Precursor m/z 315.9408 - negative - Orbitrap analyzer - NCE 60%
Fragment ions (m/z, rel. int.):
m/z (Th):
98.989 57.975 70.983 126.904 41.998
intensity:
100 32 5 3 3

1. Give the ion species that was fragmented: [M-H]-
2. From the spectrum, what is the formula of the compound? C9H8IN3S
3. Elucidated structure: Ic1ccc(CSc2ncn[nH]2)cc1
